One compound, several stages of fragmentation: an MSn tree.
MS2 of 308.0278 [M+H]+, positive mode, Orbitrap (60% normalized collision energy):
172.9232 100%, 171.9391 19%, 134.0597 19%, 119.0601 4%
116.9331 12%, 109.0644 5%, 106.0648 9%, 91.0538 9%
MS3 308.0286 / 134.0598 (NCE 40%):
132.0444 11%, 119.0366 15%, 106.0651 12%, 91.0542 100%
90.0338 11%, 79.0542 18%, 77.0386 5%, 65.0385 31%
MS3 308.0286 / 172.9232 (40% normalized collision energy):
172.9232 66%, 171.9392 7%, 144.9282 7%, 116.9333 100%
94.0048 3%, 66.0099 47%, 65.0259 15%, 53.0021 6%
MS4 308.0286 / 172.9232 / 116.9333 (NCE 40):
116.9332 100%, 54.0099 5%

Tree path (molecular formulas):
C14H15BrNO2+, minus C6H7BrO gives C8H8NO+
C14H15BrNO2+, minus C9H13N gives C5H2BrO2+, minus C2O2 gives C3H2Br+
Formula	C14H14BrNO2
Name	5-bromo-N-ethyl-N-(3-methylphenyl)-2-furamide
Smiles	CCN(C(=O)c1ccc(Br)o1)c1cccc(C)c1
